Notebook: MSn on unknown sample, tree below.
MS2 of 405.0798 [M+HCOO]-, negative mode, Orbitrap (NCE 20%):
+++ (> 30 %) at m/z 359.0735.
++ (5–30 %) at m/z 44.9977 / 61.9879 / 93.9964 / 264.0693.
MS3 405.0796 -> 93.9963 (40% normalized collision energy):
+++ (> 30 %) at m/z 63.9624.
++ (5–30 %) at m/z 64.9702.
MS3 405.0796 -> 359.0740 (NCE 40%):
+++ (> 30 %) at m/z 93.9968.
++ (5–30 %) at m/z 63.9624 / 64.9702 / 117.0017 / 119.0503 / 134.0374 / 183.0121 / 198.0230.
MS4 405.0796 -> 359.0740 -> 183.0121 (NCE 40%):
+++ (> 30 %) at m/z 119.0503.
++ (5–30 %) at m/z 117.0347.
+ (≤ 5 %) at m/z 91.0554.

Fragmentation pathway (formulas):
C15H21N2O7S2- -(C14H17NO5S)-> CH4NO2S-
C15H21N2O7S2- -(CH2O2)-> C14H19N2O5S2- -(C6H12N2O2S)-> C8H7O3S-
formula: C14H20N2O5S2
smiles: CNS(=O)(=O)C1CCN(S(=O)(=O)c2cccc3c2OCC3)CC1
